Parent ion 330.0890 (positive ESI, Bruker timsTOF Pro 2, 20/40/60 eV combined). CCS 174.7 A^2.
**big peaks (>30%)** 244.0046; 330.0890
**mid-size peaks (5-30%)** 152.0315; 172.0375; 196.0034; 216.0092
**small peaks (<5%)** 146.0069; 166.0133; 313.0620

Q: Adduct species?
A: [M+H]+
Q: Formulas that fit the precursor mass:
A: C9H20N3O6PS (+2.1 ppm), C14H14F3N3OS (+2.3 ppm), C12H18ClF2NO5 (-7.4 ppm), C15H15F3NO2P (+7.5 ppm), C14H12ClN7O (+7.7 ppm); 71 CHNOPSFCl formulas within 10 ppm
Q: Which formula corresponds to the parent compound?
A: C14H14F3N3OS
Q: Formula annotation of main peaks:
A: 244.0046 C10H5F3NOS+, 216.0092 C9H5F3NS+
Q: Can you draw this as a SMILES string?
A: c1(C(F)(F)F)ccc2c(C)c(C(=O)N3CCC(N)C3)sc2n1
Q: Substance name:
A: 1-[3-methyl-6-(trifluoromethyl)thieno[2,3-b]pyridine-2-carbonyl]pyrrolidin-3-amine
